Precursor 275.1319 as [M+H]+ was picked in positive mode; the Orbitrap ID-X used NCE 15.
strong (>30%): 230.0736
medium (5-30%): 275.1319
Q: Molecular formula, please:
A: C16H19ClN2
Q: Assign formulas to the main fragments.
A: 230.0736 C14H13ClN+
Q: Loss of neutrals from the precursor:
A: C2H7N (dimethylamine or ethylamine) to 230.0736
Q: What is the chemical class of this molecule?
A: Pheniramines
Q: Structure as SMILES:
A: CN(C)CCC(c1ccc(Cl)cc1)c1ccccn1
Q: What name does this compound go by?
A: Dexchlorpheniramine
